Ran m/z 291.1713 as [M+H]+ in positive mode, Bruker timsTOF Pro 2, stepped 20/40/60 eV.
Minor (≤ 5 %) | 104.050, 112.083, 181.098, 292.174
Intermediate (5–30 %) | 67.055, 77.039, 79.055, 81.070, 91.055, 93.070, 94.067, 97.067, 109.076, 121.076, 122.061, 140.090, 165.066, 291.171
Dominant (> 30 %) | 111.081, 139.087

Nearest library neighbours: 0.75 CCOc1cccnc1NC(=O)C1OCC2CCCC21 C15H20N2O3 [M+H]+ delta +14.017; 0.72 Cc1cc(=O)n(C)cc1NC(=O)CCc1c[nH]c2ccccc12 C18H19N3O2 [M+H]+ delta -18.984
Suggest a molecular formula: C16H22N2O3
Precursor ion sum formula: C16H23N2O3+
Substance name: rac-3-[(2R,3R)-2-ethenyloxolan-3-yl]-5-({5-oxaspiro[3.4]octan-6-yl}methyl)-1,2,4-oxadiazole
Putative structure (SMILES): C=CC1OCCC1c1noc(CC2CCC3(CCC3)O2)n1
